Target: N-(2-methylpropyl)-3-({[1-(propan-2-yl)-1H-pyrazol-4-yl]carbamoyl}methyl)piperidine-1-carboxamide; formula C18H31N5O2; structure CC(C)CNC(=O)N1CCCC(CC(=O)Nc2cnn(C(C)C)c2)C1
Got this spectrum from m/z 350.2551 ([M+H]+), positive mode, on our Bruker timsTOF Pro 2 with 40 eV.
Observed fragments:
**Large [> 30 %]** 126.092 [C7H12NO+], 277.166 [C14H21N4O2+]
**Medium [5–30 %]** 83.049 [C5H7O+], 84.056 [C3H6N3+], 110.035 [C4H4N3O+], 124.076 [C7H10NO+], 124.088 [C6H10N3+], 126.103 [C6H12N3+], 190.135 [C11H16N3+], 235.120 [C11H15N4O2+]
**Small [≤ 5 %]** 82.040 [C3H4N3+], 108.081 [C7H10N+], 192.114 [C10H14N3O+], 233.177 [C13H21N4+], 251.187 [C13H23N4O+]
CCS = 197.4
